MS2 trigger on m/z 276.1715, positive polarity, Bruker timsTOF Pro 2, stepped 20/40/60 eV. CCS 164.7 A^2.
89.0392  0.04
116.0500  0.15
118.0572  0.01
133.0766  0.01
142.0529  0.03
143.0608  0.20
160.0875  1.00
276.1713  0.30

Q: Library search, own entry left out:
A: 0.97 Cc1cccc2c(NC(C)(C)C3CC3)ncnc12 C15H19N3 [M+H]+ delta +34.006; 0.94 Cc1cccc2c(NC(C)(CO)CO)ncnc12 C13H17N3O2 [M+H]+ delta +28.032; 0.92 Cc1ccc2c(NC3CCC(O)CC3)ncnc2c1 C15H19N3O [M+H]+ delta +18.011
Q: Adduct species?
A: [M+H]+
Q: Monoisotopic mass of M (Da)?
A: 275.1634
Q: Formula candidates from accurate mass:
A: C15H21N3O2 (+3.1 ppm), C14H26ClNO2 (-3.6 ppm), C12H25N3O2S (-9.2 ppm); 9 CHNOPSFCl formulas within 10 ppm
Q: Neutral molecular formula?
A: C15H21N3O2
Q: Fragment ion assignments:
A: 160.0875 C9H10N3+, 143.0608 C9H7N2+
Q: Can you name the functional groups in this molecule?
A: alcohol; methoxy; benzene ring; pyrimidine
Q: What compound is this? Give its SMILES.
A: COCC(C)(CCO)Nc1ncnc2c(C)cccc12
